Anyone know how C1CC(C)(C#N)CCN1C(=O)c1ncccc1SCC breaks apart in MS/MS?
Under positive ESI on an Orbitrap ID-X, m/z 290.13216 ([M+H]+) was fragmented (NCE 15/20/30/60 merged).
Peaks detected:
high (>30%): 138.03702, 290.13250
mid (5-30%): 93.05700, 94.06482, 104.04913, 105.05698, 106.06478, 110.00559, 136.02137, 137.02909, 166.03230
